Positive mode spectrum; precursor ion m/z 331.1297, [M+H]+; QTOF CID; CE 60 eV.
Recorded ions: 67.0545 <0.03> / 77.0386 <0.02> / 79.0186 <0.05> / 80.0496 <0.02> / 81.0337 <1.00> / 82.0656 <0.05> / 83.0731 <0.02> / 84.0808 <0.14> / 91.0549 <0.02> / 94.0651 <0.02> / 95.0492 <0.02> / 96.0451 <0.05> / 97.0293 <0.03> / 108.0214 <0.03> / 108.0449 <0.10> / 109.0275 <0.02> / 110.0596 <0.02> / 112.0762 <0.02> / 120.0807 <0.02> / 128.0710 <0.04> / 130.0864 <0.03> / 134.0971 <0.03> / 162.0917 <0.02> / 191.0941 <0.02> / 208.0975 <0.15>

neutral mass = 330.1216
fragments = 208.0975 C11H14NO3+, 108.0449 C6H6NO+, 96.0451 C5H6NO+, 84.0808 C5H10N+, 81.0337 C5H5O+
formula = C17H18N2O5
smiles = O=C(O)C1CCCN(C(=O)c2ccc(Cn3ccccc3=O)o2)C1
name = 1-{5-[(2-oxo-1,2-dihydropyridin-1-yl)methyl]furan-2-carbonyl}piperidine-3-carboxylic acid
